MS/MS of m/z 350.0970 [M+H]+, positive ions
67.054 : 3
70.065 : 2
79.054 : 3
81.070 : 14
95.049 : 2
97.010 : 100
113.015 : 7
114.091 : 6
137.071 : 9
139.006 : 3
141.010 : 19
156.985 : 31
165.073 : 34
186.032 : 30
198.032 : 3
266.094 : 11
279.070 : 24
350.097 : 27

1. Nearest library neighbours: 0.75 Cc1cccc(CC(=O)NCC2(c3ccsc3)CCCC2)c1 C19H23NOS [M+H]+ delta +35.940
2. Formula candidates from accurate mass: C9H24N3O5PS2 (+0.6 ppm), C18H20ClNO2S (-1.7 ppm), C12H25Cl2NO4S (+4.6 ppm); 48 CHNOPSFCl formulas within 5 ppm
3. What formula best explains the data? C18H20ClNO2S
4. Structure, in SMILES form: O=C(COc1ccc(Cl)cc1)NCC1(c2ccsc2)CCCC1
5. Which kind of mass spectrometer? Orbitrap ID-X
6. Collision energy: stepped or merged NCE 20/30/60
